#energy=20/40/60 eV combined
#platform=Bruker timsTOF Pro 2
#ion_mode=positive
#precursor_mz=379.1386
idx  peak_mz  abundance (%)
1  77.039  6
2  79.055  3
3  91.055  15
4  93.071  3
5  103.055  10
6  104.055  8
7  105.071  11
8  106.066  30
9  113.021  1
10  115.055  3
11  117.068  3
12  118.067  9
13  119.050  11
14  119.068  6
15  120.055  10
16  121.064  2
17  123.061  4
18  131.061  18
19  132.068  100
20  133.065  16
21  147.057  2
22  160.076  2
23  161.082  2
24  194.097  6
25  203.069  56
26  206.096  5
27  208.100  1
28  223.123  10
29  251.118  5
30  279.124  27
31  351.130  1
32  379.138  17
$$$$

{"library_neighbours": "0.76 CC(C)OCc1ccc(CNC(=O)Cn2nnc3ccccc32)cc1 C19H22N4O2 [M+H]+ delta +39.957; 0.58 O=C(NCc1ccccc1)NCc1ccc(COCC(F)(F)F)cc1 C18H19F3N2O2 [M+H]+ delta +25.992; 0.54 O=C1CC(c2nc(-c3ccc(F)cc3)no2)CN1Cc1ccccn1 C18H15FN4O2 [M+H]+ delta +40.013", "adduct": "[M+H]+", "formula": "C18H17F3N4O2", "fragments": "279.124 C16H15N4O+, 203.069 C10H10F3O+, 133.065 C9H9O+", "groups": "amide, benzene ring, trifluoromethyl", "smiles": "O=C(Cn1nnc2ccccc21)NCc1ccc(COCC(F)(F)F)cc1"}
